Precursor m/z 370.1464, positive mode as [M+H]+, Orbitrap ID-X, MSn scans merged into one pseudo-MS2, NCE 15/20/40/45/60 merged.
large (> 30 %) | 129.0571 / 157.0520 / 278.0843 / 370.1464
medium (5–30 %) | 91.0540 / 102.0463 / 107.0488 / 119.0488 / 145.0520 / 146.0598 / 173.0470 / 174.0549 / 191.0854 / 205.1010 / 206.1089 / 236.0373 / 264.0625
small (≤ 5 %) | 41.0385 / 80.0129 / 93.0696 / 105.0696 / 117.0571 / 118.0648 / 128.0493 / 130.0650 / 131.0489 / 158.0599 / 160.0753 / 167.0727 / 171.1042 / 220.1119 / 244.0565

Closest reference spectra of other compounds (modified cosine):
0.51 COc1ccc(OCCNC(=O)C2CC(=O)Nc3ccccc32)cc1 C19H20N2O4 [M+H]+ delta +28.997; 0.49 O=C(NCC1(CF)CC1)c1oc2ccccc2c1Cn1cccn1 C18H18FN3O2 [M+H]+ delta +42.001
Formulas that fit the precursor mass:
C15H24N5O2PS (+0.8 ppm), C16H23F4NO2S (+1.5 ppm), C13H24F5NO3S (-1.6 ppm), C21H23NO3S (-2.0 ppm); 42 CHNOPSFCl formulas within 5 ppm
Write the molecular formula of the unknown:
C21H23NO3S
Q: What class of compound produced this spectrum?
Phenylpropanoids and polyketides / Stilbenes
What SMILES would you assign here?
CCCN1CC(c2ccc(S(C)(=O)=O)cc2)=C(c2ccc(C)cc2)C1=O
Identity:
Imrecoxib
